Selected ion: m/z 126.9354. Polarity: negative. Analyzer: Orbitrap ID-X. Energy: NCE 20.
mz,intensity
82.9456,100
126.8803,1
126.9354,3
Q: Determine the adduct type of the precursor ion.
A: [M-H]-
Q: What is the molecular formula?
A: C2H2Cl2O2
Q: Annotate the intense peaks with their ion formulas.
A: 82.9456 CHCl2-
Q: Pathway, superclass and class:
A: Fatty acids > Fatty Acids and Conjugates > Dicarboxylic acids
Q: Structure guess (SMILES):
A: O=C(O)C(Cl)Cl
Q: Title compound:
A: Dichloroacetic acid
Q: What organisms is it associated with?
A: Asparagopsis taxiformis
